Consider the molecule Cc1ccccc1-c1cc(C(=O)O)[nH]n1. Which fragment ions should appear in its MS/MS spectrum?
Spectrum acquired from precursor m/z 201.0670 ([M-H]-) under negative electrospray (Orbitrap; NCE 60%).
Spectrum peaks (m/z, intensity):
(40.0188 m/z, 100) (65.0140 m/z, 13) (116.0500 m/z, 5)
